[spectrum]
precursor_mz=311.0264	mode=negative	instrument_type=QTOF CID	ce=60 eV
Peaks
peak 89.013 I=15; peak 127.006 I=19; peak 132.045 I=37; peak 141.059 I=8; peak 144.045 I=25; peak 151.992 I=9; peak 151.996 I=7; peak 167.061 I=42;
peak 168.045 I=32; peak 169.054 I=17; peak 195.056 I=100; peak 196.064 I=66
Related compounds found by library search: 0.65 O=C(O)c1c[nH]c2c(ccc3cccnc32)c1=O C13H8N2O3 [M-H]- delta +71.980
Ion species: [M-H]-
Formula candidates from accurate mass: C13H13ClN2O3S (+0.4 ppm), C21H9ClO (-1.7 ppm), C9H12O12 (+2.6 ppm); 89 CHNOPSFCl formulas within 10 ppm
Q: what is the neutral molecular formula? C13H13ClN2O3S
Label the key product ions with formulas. 127.006 C5H4ClN2-; 89.013 C5HN2-
From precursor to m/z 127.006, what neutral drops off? C8H8O3S
Q: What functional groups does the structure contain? methoxy, sulfonamide, benzene ring, pyridine, aryl chloride
SMILES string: COc1cc(C)ccc1S(=O)(=O)Nc1ccc(Cl)cn1
